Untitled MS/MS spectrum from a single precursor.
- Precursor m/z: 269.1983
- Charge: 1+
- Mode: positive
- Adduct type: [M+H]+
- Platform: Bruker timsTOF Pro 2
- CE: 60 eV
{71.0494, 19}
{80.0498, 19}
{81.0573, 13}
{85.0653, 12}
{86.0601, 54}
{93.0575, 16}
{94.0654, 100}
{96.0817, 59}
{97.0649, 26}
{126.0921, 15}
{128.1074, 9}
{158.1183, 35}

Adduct [M+H]+ -> M = 269.1983 - 1.0073 = 268.1910 Da
Mass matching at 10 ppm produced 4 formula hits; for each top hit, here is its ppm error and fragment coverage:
C10H25FN4O3 -0.2 ppm, 8%
C13H24N4O2 +4.1 ppm, 100%
C8H22F2N8 -9.4 ppm, 33%
Only C13H24N4O2 explains m/z 158.1183, assigning it to C8H16NO2+; C8H22F2N8 does not.
Going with C13H24N4O2 here - most fragments fit it, +4.1 ppm off, RDBE 4.
Fragment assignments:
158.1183 C8H16NO2+, loss of C5H9N3
97.0649 C6H9O+, loss of C7H16N4O
96.0817 C6H10N+, loss of C7H15N3O2
94.0654 C6H8N+, loss of C7H17N3O2
86.0601 C4H8NO+, loss of C9H17N3O
80.0498 C5H6N+, loss of C8H19N3O2
71.0494 C4H7O+, loss of C9H18N4O
The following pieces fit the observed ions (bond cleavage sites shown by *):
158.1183 *CN1CC(OC)CC1COC
So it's CCCn1ncnc1CN1CC(OC)CC1COC, which fits C13H24N4O2.
Stereochemistry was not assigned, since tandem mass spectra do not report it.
